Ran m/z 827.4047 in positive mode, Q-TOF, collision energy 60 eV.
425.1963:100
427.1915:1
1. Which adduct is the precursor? [2M+Na]+
2. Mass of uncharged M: 402.2067
3. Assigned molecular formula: C21H27FN4O3
4. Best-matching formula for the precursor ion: C42H54F2N8NaO6+
